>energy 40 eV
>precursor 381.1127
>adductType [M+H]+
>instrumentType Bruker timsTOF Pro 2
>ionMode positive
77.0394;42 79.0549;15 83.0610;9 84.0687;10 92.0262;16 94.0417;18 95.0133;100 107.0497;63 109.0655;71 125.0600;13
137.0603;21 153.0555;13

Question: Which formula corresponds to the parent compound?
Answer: C17H20N2O6S
Question: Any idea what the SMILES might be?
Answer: COc1ccc(OC)c(S(=O)(=O)N2CCN(C(=O)c3ccco3)CC2)c1
Question: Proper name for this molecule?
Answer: 1-(2,5-dimethoxybenzenesulfonyl)-4-(furan-2-carbonyl)piperazine
